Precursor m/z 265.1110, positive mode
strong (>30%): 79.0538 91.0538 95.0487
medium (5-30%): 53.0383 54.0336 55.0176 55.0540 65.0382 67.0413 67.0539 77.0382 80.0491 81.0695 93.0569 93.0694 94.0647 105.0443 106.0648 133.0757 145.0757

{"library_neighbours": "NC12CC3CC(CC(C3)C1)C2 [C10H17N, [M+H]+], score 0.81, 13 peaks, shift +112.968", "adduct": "[M+H]+", "neutral_mass": "264.1045", "candidate_formulas": "C9H14F2N4O3 (+1.2 ppm), C7H16F4N4S (+2.1 ppm), C12H16N4OS (-2.9 ppm), C6H15F3N4O4 (-3.1 ppm), C13H17N2O2P (+3.6 ppm); 11 CHNOPSFCl formulas within 5 ppm", "formula": "C12H16N4OS", "smiles": "CSCc1cn(Cc2noc3c2CCCC3)nn1", "name": "3-({4-[(methylsulfanyl)methyl]-1H-1,2,3-triazol-1-yl}methyl)-4,5,6,7-tetrahydro-1,2-benzoxazole", "instrument": "Orbitrap ID-X", "collision_energy": "60% (normalized)"}
